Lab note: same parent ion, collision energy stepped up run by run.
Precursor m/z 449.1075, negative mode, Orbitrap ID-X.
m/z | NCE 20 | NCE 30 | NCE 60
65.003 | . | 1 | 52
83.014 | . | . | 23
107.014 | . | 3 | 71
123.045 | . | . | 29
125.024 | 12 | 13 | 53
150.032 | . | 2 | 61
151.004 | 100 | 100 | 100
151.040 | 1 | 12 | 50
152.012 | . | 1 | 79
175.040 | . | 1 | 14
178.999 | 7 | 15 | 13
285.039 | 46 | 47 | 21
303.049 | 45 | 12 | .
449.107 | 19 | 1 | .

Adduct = [M-H]-
Formula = C21H22O11
Np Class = Shikimates and Phenylpropanoids / Flavonoids / Dihydroflavonols
Smiles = CC1OC(OC2C(=O)c3c(O)cc(O)cc3OC2c2ccc(O)c(O)c2)C(O)C(O)C1O
Name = Astilbin
